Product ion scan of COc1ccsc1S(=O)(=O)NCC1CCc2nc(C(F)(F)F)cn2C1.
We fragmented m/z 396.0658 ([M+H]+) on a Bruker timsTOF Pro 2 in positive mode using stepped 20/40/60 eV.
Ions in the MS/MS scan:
+++ (>30%): 176.968 [C5H5O3S2+] / 396.067 [C14H17F3N3O3S2+] | ++ (5-30%): 85.011 [C4H5S+] / 101.006 [C4H5OS+] / 129.001 [C5H5O2S+] / 150.040 / 163.048 [C6H6F3N2+] / 189.064 [C8H8F3N2+] / 203.080 [C9H10F3N2+] / 218.090 [C9H11F3N3+] / 376.060 [C14H16F2N3O3S2+] | + (<5%): 114.014 / 169.058 [C8H7F2N2+] / 178.964 / 183.073 / 282.052 [C9H11F3N3O2S+]
CCS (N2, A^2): 179.8
